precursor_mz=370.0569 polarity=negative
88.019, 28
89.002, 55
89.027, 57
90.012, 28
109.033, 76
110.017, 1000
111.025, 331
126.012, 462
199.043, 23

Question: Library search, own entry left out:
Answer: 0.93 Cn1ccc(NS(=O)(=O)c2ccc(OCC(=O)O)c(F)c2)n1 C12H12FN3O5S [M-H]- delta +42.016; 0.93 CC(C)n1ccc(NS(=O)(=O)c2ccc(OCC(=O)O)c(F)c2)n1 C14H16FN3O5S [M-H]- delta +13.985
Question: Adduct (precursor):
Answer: [M-H]-
Question: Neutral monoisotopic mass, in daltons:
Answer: 371.0639
Question: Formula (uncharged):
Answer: C16H15F2NO5S
Question: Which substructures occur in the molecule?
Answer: carboxylic acid, aniline nitrogen, sulfonamide, benzene ring, aryl fluoride
Question: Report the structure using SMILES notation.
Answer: O=C(O)CCCOc1ccc(S(=O)(=O)Nc2ccccc2F)cc1F
Question: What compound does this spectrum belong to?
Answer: 4-{2-fluoro-4-[(2-fluorophenyl)sulfamoyl]phenoxy}butanoic acid
Question: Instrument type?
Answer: Bruker timsTOF Pro 2
Question: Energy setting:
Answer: 60 eV
Question: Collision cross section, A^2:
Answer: 250.2
